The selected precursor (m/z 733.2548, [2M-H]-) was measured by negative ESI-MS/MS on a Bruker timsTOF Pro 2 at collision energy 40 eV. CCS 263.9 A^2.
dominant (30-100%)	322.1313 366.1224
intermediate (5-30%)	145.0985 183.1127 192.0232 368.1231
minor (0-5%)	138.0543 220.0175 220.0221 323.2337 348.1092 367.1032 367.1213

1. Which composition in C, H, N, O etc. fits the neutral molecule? C17H22ClN3O4
2. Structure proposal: CN(C)CCN(CC(=O)O)C(=O)C1CC(=O)N(c2ccccc2Cl)C1
